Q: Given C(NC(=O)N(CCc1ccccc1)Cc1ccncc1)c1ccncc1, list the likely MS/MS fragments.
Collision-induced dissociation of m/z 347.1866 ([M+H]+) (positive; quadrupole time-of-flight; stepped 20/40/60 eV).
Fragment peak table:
**above 30% of base peak** 120.069	135.056	211.124	347.187
**5-30%** 93.058	105.071	119.062	213.139
CCS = 183.2
